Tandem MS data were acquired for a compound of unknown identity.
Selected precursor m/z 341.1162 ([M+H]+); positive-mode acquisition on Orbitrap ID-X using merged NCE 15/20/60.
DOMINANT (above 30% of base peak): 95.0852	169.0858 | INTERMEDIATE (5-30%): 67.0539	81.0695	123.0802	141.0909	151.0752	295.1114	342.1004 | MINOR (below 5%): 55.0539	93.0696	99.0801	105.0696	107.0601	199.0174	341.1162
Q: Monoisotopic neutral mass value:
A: 340.1093
Q: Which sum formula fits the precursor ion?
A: C15H21N2O5S+
Q: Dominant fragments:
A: 169.0858 C9H13O3+; 141.0909 C8H13O2+; 123.0802 C8H11O+; 95.0852 C7H11+; 81.0695 C6H9+
Q: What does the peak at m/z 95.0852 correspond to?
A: C7H11+
Q: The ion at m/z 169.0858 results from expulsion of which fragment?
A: C6H8N2O2S
Q: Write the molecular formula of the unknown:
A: C15H20N2O5S
Q: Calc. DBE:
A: 7
Q: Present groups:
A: lactone, amide, sulfonamide, benzene ring
Q: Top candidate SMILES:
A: CC1(C)CC(CCC(=O)Nc2ccc(S(N)(=O)=O)cc2)C(=O)O1
